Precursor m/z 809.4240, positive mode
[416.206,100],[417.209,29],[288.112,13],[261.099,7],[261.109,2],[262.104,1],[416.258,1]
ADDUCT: [2M+Na]+
FORMULA: C22H27N5O2
PRECURSOR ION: C44H54N10NaO4+
NAME: N-(1-{5-[(diethylamino)methyl]-1,2,4-oxadiazol-3-yl}cyclopentyl)quinoline-2-carboxamide
SMILES: CCN(CC)Cc1nc(C2(NC(=O)c3ccc4ccccc4n3)CCCC2)no1
INSTRUMENT: Bruker timsTOF Pro 2
COLLISION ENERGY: stepped 20/40/60 eV
CCS: 266.1
